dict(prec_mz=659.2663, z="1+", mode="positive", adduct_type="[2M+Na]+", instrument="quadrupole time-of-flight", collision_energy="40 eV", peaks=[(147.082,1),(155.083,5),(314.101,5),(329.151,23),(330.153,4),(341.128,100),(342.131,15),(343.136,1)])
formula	C17H19FN2O3
precursor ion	C34H38F2N4NaO6+
rdbe	9
smiles	CCCc1nc(C(=O)N2CC(O)CC2c2cccc(F)c2)co1
